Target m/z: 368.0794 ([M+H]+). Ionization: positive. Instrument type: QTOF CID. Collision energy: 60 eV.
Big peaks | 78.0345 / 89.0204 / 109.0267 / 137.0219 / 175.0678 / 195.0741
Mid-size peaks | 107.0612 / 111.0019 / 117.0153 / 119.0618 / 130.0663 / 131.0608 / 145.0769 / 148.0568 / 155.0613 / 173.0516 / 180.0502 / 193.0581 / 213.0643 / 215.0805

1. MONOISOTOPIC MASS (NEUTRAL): 367.0715
2. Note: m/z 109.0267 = C4H4F3+
3. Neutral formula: C15H12F3N5OS
4. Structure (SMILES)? FC(F)(F)C1(c2nc(-c3ccsn3)no2)CCN(c2ccccn2)C1
